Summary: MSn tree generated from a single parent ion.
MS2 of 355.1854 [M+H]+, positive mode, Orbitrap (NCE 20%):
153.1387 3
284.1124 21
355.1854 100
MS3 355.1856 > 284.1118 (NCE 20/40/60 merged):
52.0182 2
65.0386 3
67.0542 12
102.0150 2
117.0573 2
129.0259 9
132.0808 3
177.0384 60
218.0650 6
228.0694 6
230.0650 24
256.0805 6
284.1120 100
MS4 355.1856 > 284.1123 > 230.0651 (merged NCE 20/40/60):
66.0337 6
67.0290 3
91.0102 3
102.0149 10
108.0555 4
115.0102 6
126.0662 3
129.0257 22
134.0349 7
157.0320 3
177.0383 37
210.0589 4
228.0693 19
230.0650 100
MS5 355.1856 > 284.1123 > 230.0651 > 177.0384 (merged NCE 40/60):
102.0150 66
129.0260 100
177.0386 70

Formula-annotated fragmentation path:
C16H22F3N6+ -(C4H9N)-> C12H13F3N5+ -(C4H6)-> C8H7F3N5+ -(C3H3N)-> C5H4F3N4+
1. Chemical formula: C16H21F3N6
2. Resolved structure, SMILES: Cc1cc(N2CCCC(N3CCCC3)C2)n2nc(C(F)(F)F)nc2n1
